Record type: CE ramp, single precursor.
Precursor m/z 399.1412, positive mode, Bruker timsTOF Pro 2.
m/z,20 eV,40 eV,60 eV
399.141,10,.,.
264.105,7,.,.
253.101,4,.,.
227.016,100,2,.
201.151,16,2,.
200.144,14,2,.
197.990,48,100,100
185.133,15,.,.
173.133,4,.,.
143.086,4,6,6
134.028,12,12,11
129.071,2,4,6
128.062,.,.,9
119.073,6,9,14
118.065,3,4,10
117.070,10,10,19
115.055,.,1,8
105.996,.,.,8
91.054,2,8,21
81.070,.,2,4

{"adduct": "[M+H]+", "fragments": "200.144 C14H18N+; 197.990 C4H8NO4S2+; 185.133 C14H17+; 134.028 C4H8NO2S+; 119.073 C8H9N+; 118.065 C8H8N+; 117.070 C9H9+; 91.054 C7H7+", "formula": "C18H26N2O4S2", "smiles": "O=S1(=O)CCN(S(=O)(=O)N2CC3(CCCCC3)C2c2ccccc2)CC1"}
